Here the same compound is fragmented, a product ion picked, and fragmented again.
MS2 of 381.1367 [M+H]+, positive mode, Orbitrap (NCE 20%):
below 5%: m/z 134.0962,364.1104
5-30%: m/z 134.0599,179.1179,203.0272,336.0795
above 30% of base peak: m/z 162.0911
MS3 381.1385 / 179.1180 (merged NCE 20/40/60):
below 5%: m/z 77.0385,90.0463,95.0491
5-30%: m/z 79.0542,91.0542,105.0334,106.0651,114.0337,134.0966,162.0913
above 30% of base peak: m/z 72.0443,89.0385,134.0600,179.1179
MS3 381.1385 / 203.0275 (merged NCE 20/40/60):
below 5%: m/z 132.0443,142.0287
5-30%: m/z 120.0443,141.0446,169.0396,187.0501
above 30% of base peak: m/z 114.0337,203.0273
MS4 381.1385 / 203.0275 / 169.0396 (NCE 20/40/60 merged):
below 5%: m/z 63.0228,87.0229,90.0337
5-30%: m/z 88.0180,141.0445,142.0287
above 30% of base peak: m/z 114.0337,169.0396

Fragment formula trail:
C20H21N4O2S+, minus C10H6N2OS gives C10H15N2O+
C20H21N4O2S+, minus C10H14N2O gives C10H7N2OS+, minus H2S gives C10H5N2O+
1. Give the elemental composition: C20H20N4O2S
2. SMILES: CN(C)C(=O)c1ccc(CNC(=O)c2ncsc2Nc2ccccc2)cc1
